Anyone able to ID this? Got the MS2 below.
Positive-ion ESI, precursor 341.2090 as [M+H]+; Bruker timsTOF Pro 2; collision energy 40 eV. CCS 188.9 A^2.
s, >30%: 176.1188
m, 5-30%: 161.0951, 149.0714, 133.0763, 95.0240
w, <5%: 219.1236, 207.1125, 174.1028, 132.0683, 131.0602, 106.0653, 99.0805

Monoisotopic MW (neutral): 340.2012
Empirical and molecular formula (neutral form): C18H24N6O
Equivalents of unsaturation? 10
List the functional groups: amide, aniline nitrogen, pyrrolidine, pyrazole
Translate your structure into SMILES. C1CCC1n1cc(C(=O)N2CCCC2c2ccc(N(C)C)nn2)cn1
